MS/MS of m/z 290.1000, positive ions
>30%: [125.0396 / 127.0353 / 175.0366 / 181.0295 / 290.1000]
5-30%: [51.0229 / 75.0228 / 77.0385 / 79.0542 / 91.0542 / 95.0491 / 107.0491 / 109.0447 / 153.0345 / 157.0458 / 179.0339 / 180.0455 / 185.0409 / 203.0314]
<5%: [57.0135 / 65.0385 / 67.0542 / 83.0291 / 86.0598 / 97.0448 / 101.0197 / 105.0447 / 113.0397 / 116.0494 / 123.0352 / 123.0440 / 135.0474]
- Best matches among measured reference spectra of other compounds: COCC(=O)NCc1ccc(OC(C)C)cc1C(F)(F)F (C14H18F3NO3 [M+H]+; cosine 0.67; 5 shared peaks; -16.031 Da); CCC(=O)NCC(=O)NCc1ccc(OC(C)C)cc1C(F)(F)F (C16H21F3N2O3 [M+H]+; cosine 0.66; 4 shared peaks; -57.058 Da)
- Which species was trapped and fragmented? [M+H]+
- what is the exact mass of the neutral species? 289.0926
- Candidate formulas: C13H14F3NO3 (+0.5 ppm), C8H12FN7O4 (-2.6 ppm), C8H18ClF2N5S (-4.2 ppm), C9H16N5O4P (-4.4 ppm); 22 CHNOPSFCl formulas within 5 ppm
- Best-fit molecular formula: C13H14F3NO3
- Major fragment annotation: 203.0314 C9H6F3O2+; 175.0366 C8H6F3O+; 157.0458 C8H7F2O+; 127.0353 C7H5F2+; 77.0385 C6H5+
- Annotation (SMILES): O=C(O)c1ccc(CN2CCOCC2)c(C(F)(F)F)c1
- Instrument: Orbitrap ID-X, MSn scans merged into one pseudo-MS2
- Which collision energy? stepped or merged NCE 20/40/45/60
